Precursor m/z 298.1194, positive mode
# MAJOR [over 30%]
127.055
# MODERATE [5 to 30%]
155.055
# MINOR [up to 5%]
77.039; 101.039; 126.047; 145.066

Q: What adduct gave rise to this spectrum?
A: [M+H]+
Q: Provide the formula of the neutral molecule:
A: C16H15N3O3
Q: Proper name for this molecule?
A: N-[2-(2,5-dioxoimidazolidin-1-yl)ethyl]naphthalene-2-carboxamide
Q: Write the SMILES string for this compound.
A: N(CCN1C(=O)CNC1=O)C(=O)c1ccc2ccccc2c1
Q: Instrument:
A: Bruker timsTOF Pro 2
Q: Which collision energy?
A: 60 eV
Q: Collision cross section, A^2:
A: 243.7
